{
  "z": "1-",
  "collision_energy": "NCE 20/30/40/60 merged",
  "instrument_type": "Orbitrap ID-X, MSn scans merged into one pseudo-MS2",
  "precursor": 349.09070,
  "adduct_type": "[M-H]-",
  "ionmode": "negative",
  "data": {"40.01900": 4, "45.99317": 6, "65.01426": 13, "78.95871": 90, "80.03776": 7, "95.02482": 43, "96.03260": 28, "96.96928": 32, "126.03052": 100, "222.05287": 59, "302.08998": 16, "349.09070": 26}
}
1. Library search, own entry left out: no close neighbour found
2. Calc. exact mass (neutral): 350.0991
3. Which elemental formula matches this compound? C11H19N4O7P
4. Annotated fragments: 222.05287 C7H13NO5P-, 126.03052 C4H4N3O2-, 78.95871 O3P-
5. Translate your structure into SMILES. Cc1ncc([N+](=O)[O-])n1CC(CN1CCOCC1)OP(=O)(O)O
6. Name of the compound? Dextrorotation nimorazole phosphate ester
